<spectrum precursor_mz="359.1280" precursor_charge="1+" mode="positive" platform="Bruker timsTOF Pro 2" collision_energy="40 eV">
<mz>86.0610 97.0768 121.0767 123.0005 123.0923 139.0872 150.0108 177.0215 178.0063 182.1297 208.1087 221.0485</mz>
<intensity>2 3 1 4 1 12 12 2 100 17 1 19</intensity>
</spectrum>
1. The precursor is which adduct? [M+H]+
2. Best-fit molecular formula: C18H19ClN4O2
3. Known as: 3-chloro-2-[3-(3,5-dimethyl-1H-pyrazol-4-yl)morpholine-4-carbonyl]-1H-indole
4. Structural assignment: c12ccccc1c(Cl)c(C(=O)N1CCOCC1c1c(C)n[nH]c1C)[nH]2
